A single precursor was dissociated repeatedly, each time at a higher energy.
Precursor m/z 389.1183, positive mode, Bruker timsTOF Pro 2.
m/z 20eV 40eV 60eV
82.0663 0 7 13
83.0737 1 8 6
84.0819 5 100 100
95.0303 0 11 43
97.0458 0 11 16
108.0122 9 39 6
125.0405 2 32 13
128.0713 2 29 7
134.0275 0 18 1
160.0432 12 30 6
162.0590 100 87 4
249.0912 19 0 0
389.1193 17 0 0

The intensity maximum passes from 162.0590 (C6H12NO2S+) at low energy to 84.0819 (C5H10N+) at high energy.
How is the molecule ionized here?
[M+H]+
Annotate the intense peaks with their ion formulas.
162.0590 C6H12NO2S+; 160.0432 C6H10NO2S+; 134.0275 C4H8NO2S+; 128.0713 C6H10NO2+; 125.0405 C7H6FO+; 108.0122 C2H6NO2S+; 97.0458 C6H6F+; 95.0303 C6H4F+
Empirical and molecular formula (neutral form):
C16H21FN2O6S
Annotation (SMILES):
CS(=O)(=O)N1CCC(N(CC(=O)O)C(=O)COc2ccc(F)cc2)CC1
